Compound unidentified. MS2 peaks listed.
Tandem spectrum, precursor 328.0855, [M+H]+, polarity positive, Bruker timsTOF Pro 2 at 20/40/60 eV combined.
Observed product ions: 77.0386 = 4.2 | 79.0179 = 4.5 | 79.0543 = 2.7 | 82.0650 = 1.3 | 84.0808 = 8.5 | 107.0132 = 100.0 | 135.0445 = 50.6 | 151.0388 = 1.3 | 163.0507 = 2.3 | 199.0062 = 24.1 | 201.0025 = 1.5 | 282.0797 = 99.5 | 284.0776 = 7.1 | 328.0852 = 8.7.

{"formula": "C14H17NO6S", "smiles": "CC1CCC(C(=O)O)N1S(=O)(=O)c1cccc2c1OCCO2", "name": "rac-(2R,5R)-1-(2,3-dihydro-1,4-benzodioxine-5-sulfonyl)-5-methylpyrrolidine-2-carboxylic acid"}
